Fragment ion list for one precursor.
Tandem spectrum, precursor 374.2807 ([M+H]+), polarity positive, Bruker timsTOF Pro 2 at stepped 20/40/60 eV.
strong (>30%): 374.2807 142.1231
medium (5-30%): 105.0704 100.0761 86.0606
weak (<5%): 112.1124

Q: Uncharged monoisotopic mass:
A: 373.2729
Q: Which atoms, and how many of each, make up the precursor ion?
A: C22H36N3O2+
Q: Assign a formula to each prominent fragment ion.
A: 142.1231 C8H16NO+; 105.0704 C8H9+; 100.0761 C5H10NO+; 86.0606 C4H8NO+
Q: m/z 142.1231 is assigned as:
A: C8H16NO+
Q: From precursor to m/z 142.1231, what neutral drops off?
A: C14H20N2O
Q: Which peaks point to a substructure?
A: 100.0761 = methylene-morpholinium
Q: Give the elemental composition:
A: C22H35N3O2
Q: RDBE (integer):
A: 7
Q: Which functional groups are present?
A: amide, tertiary amine, benzene ring, piperidine, morpholine
Q: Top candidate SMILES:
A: CCCCN1CCOCC1C(=O)NC1CCN(Cc2cccc(C)c2)CC1
